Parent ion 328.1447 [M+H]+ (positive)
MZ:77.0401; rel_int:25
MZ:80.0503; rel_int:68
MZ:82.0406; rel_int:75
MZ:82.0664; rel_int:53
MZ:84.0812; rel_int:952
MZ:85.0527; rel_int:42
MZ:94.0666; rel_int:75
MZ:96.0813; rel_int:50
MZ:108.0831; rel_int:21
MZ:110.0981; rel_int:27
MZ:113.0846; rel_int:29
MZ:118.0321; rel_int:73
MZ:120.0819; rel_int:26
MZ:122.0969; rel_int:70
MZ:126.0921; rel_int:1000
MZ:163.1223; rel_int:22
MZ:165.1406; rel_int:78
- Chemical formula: C13H21N5O3S
- Molecule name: N-cyclopropyl-N-({1-[(1-methyl-1H-1,2,3-triazol-5-yl)sulfonyl]pyrrolidin-2-yl}methyl)acetamide
- What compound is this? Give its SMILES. C1(N(CC2CCCN2S(=O)(=O)c2cnnn2C)C(C)=O)CC1
- Instrument: Bruker timsTOF Pro 2
- Collision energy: 60 eV
- Collision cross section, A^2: 168.8
